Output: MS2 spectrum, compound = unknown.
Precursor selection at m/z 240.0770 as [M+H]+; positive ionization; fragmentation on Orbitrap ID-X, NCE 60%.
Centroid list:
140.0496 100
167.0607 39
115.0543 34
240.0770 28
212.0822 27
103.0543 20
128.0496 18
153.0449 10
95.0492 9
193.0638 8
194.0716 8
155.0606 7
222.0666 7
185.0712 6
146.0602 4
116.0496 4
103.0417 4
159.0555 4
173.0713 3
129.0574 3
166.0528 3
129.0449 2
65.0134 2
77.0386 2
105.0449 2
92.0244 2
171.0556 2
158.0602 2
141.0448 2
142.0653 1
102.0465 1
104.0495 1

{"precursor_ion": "C13H10N3O2+", "fragments": "222.0666 C13H8N3O+, 212.0822 C12H10N3O+, 194.0716 C12H8N3+, 193.0638 C12H7N3+", "neutral_losses": "H2O (water) to 222.0666, CO (carbon monoxide) to 212.0822, CH2O2 (formic acid (or H2O + CO)) to 194.0716", "diagnostic_ions": "77.0386 = phenyl", "formula": "C13H9N3O2", "groups": "carboxylic acid; benzene ring; pyrazole; pyrimidine", "smiles": "O=C(O)c1cnn2c(-c3ccccc3)ccnc12"}
